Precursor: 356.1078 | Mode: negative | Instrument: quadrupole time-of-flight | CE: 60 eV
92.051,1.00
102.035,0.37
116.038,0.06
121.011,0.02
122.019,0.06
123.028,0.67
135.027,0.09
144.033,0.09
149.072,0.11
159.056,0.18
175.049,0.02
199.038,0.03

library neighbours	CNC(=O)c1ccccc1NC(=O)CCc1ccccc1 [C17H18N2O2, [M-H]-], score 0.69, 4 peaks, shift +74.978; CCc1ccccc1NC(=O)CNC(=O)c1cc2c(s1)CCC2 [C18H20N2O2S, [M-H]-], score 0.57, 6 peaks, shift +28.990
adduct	[M-H]-
neutral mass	357.1147
candidate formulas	C18H19N3O3S (+1.0 ppm), C12H25Cl2N5OS (-1.7 ppm), C17H24ClNO3S (-4.1 ppm), C15H20ClF4NO2 (+9.0 ppm); 85 CHNOPSFCl formulas within 10 ppm
formula	C18H19N3O3S
precursor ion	C18H18N3O3S-
fragments	123.028 C7H7S-, 102.035 C7H4N-, 92.051 C6H6N-
rdbe	11
smiles	N(C)C(=O)c1ccccc1NC(=O)CNC(=O)c1cc2c(s1)CCC2
name	2-[2-({4H,5H,6H-cyclopenta[b]thiophen-2-yl}formamido)acetamido]-N-methylbenzamide
